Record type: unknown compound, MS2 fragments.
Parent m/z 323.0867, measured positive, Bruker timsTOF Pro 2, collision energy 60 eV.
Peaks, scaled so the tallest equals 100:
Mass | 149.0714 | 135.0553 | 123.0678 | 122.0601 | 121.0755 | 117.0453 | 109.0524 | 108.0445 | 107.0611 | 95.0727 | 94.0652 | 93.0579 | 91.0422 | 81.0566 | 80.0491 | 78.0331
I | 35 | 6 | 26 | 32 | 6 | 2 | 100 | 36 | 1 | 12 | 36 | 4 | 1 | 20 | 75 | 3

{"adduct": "[M+H]+", "formula": "C15H15FN2O3S", "smiles": "c1(F)ccc(C)cc1S(=O)(=O)N1CCOc2nc(C)ccc21"}
